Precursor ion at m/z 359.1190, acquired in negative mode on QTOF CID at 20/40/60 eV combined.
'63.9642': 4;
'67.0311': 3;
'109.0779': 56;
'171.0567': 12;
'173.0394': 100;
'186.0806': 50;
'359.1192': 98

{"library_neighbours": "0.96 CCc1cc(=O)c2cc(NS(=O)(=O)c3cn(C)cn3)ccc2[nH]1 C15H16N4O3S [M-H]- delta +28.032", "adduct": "[M-H]-", "neutral_mass": "360.1256", "formula": "C17H20N4O3S", "fragments": "186.0806 C11H10N2O-; 171.0567 C10H7N2O-; 109.0779 C6H9N2-", "rdbe": "10", "smiles": "CCc1cc(=O)c2cc(NS(=O)(=O)c3cn(C(C)C)cn3)ccc2[nH]1"}
